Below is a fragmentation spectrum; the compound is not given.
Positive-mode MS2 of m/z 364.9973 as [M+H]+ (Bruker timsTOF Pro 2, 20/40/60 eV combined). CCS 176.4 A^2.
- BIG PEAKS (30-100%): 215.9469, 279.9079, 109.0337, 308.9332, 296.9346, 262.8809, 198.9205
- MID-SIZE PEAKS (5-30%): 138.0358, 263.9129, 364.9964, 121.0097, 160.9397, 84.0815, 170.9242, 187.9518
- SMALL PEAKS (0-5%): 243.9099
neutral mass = 363.9893
precursor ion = C12H15BrFN2O3S+
fragments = 296.9346 C7H7BrFN2O3S+, 279.9079 C7H4BrFNO3S+, 263.9129 C7H4BrFNO2S+, 262.8809 C7HBrFO3S+, 187.9518 C6H4BrFN+, 170.9242 C6HBrF+, 138.0358 C7H5FNO+, 84.0815 C5H10N+
formula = C12H14BrFN2O3S
rdbe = 6
groups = amide; sulfonamide; benzene ring; aryl fluoride; aryl bromide
name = 4-bromo-5-{[(1R,2R)-2-ethylcyclopropyl]sulfamoyl}-2-fluorobenzamide
smiles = CCC1CC1NS(=O)(=O)c1cc(C(N)=O)c(F)cc1Br
